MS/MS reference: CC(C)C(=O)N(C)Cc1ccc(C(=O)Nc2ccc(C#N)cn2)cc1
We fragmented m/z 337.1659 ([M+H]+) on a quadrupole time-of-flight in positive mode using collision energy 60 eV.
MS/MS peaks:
# mz	Relative %
77.039	35
79.054	8
89.039	58
90.046	77
91.054	38
103.029	16
103.055	11
104.050	8
105.034	100
105.058	48
118.042	24
118.066	10
119.073	17
120.081	37
130.066	10
133.052	25
147.069	9
148.075	39
207.080	8
208.087	23
Ion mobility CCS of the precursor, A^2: 195.9
